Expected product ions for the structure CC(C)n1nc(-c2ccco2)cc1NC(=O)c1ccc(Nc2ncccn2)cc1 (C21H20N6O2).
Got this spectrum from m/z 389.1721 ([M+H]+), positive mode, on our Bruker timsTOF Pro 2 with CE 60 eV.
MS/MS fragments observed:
92.050	40	C6H6N+
116.050	36
143.061	82	C9H7N2+
169.064	30
170.072	999	C10H8N3+
172.088	98	C10H10N3+
198.067	530	C11H8N3O+
